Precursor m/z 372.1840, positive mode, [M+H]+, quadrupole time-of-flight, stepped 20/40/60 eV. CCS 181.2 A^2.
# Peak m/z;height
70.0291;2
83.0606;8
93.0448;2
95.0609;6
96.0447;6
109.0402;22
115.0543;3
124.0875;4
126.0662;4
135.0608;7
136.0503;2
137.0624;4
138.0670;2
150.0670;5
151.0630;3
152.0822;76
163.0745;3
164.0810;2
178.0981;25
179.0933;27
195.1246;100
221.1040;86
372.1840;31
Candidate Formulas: C21H26ClN3O (+0.8 ppm), C10H24F2N9O2P (+2.3 ppm), C19H22FN5O2 (+2.6 ppm), C18H26FNO6 (+6.2 ppm), C10H26ClN9O4 (-7.8 ppm); 55 CHNOPSFCl formulas within 10 ppm
Formula: C19H22FN5O2
Fragments: 221.1040 C10H13N4O2+; 179.0933 C8H11N4O+; 152.0822 C7H10N3O+; 135.0608 C9H8F+; 109.0402 C5H5N2O+; 96.0447 C5H6NO+; 95.0609 C5H7N2+; 83.0606 C4H7N2+
Groups: methoxy, urea, benzene ring, piperazine, pyrimidine, aryl fluoride
Smiles: COc1ccnc(N2CCN(C(=O)NC3CC3c3ccc(F)cc3)CC2)n1
